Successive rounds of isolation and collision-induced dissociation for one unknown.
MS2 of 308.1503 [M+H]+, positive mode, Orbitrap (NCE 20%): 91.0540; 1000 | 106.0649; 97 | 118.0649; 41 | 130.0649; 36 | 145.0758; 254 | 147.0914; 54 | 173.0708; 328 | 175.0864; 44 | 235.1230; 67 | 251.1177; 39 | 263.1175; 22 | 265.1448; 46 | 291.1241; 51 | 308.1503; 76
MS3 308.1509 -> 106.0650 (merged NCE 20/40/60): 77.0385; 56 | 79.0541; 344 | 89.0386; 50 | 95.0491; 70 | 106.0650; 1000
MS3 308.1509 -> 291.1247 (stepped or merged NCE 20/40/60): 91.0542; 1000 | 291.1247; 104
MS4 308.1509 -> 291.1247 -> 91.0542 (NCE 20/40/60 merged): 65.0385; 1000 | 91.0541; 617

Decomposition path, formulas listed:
C17H18N5O+ -(C10H10N4O)-> C7H8N+
C17H18N5O+ -(H3N)-> C17H15N4O+ -(C10H8N4O)-> C7H7+
Formula: C17H17N5O
Smiles: Nc1c(C(=O)NCc2ccccc2)nnn1Cc1ccccc1
Name: 5-Amino-N,1-dibenzyl-1H-1,2,3-triazole-4-carboxamide
